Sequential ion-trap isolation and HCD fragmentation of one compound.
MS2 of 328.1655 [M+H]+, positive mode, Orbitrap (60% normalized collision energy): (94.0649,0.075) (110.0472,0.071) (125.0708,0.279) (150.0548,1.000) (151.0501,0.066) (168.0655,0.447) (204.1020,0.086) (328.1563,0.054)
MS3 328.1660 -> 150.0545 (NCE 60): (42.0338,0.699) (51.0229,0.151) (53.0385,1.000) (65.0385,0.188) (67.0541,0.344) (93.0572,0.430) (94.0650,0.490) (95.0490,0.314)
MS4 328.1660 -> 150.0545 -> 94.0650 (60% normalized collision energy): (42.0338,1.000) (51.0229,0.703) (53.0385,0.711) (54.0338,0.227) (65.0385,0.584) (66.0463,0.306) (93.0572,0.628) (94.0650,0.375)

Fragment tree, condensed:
C18H22N3O3+ -(C10H14N2O)-> C8H8NO2+ -(C2O2)-> C6H8N+
formula	C18H21N3O3
smiles	COc1ccc(NC(=O)c2c(C)cc(C)n(CC3CC3)c2=O)cn1
